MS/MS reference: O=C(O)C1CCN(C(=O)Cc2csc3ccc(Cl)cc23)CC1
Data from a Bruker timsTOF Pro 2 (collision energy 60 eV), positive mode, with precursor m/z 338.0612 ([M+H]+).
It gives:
180.9881   100 C9H6ClS+
84.0808   20 C5H10N+
146.0186   18 C9H6S+
112.0762   14 C6H10NO+
145.0111   11 C9H5S+
67.0543   8 C5H7+
Collision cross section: 176.3
